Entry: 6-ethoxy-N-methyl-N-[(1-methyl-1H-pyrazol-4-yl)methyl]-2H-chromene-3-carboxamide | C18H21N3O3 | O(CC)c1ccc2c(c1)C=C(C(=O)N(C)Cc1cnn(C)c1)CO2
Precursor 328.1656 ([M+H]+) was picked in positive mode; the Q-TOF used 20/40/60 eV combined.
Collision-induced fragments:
+++ >30%	95.061,203.071
++ 5-30%	147.045,175.076,328.166,285.124,124.087
+ <5%	91.054,232.097
Collision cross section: 193.6
